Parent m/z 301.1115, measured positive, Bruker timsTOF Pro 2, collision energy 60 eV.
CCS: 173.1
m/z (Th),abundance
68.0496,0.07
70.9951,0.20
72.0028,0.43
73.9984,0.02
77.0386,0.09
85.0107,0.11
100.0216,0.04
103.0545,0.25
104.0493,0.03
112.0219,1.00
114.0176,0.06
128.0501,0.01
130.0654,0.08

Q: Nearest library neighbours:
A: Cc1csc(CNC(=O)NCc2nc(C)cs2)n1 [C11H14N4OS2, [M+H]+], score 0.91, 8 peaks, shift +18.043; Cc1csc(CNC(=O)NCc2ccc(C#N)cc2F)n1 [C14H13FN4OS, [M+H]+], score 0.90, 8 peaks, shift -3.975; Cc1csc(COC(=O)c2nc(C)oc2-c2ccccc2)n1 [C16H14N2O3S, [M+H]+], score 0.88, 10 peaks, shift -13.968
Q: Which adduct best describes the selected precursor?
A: [M+H]+
Q: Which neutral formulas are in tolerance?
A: C14H18ClFN2O2 (+0.5 ppm), C15H16N4OS (-0.9 ppm), C14H20O5S (+3.6 ppm), C7H15ClF2N8O (+5.6 ppm), C9H21ClN4O3S (+6.4 ppm); 39 CHNOPSFCl formulas within 10 ppm
Q: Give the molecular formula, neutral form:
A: C15H16N4OS
Q: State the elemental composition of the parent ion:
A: C15H17N4OS+
Q: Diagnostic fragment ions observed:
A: 77.0386 = phenyl
Q: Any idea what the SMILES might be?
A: Cc1csc(CNC(=O)NC(C)c2ccc(C#N)cc2)n1
Q: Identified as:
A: 1-[1-(4-cyanophenyl)ethyl]-3-[(4-methyl-1,3-thiazol-2-yl)methyl]urea
